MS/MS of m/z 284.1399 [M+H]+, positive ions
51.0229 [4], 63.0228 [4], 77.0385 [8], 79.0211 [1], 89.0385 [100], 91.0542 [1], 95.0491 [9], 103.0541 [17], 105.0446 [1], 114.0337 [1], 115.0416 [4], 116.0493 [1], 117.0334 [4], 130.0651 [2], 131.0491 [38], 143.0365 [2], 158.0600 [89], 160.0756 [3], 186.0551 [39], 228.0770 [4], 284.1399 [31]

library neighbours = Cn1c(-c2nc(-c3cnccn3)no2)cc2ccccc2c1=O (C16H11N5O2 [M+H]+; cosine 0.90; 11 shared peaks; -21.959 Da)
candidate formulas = C10H23Cl2N5 (-1.5 ppm), C16H17N3O2 (+1.9 ppm), C13H18FN3O3 (-2.1 ppm), C15H22ClNO2 (-4.5 ppm); 12 CHNOPSFCl formulas within 5 ppm
formula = C16H17N3O2
fragments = 228.0770 C12H10N3O2+; 160.0756 C10H10NO+; 158.0600 C10H8NO+; 115.0416 C8H5N+; 77.0385 C6H5+
neutral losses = C4H8 (butene) to 228.0770
diagnostic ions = 77.0385 = phenyl
rdbe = 10
smiles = CC(C)Cc1noc(-c2cc3ccccc3c(=O)n2C)n1
instrument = Orbitrap ID-X, MSn scans merged into one pseudo-MS2
collision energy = NCE 20/30/40/60 merged
